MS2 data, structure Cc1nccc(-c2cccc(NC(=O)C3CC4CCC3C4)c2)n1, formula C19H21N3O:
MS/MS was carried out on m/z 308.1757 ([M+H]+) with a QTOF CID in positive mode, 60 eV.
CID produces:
peak_mz: 90.047, rel_int: 8 / peak_mz: 91.055, rel_int: 33 / peak_mz: 93.070, rel_int: 5 / peak_mz: 95.086, rel_int: 66 / peak_mz: 117.058, rel_int: 26 / peak_mz: 118.066, rel_int: 84 / peak_mz: 119.050, rel_int: 5 / peak_mz: 158.084, rel_int: 100 / peak_mz: 170.084, rel_int: 4 / peak_mz: 185.096, rel_int: 30 / peak_mz: 186.103, rel_int: 28 / peak_mz: 212.083, rel_int: 7 / peak_mz: 240.114, rel_int: 12 / peak_mz: 240.138, rel_int: 6 / peak_mz: 308.177, rel_int: 14
CCS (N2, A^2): 186.6
